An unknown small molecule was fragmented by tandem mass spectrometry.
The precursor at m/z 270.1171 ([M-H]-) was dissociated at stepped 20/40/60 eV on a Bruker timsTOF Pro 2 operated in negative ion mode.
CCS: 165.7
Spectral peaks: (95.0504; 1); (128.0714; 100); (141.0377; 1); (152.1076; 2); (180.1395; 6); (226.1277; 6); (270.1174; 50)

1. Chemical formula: C13H21NO3S
2. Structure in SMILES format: O=C(O)C1CCCCN1C(=O)CC1CCSCC1
